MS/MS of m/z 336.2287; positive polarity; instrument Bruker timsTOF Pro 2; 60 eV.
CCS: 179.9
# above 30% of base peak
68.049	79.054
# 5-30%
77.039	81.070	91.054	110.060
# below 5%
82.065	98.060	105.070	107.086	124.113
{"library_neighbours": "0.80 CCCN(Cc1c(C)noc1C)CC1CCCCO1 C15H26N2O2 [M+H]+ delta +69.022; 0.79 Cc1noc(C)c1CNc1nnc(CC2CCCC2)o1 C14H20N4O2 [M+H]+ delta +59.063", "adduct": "[M+H]+", "neutral_mass": "335.2209", "formula": "C18H29N3O3", "fragments": "110.060 C6H8NO+, 79.054 C6H7+, 68.049 C4H6N+", "smiles": "CCOC1CC(NC(=O)N(C)Cc2c(C)noc2C)C12CCCC2"}
